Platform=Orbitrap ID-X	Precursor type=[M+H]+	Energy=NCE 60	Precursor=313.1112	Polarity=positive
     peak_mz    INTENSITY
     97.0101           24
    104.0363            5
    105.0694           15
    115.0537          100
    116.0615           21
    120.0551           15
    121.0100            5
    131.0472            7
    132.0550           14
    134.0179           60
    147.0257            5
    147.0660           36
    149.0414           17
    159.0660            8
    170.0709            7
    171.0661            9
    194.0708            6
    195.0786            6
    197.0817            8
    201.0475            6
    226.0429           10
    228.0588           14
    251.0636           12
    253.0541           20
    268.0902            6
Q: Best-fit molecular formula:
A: C16H16N4OS
Q: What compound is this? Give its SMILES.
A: OC(CNc1ncnc2ncccc12)(c1cccs1)C1CC1
